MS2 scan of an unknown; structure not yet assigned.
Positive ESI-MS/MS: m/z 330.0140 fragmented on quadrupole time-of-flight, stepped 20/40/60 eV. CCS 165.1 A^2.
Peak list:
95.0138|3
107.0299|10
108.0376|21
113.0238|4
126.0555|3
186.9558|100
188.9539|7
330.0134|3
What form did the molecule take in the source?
[M+H]+
Neutral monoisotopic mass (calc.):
329.0063
Which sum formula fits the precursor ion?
C13H14BrFNO3+
Propose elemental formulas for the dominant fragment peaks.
186.9558 C7H5BrF+, 108.0376 C7H5F+, 107.0299 C7H4F+
Can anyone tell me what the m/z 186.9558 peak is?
C7H5BrF+
Which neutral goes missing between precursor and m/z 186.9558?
C6H9NO3
Which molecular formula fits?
C13H13BrFNO3
Rings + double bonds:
7
What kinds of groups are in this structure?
carboxylic acid; amide; benzene ring; aryl fluoride; aryl bromide
Which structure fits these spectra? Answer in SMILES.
CN(Cc1cc(Br)ccc1F)C(=O)C1(C(=O)O)CC1
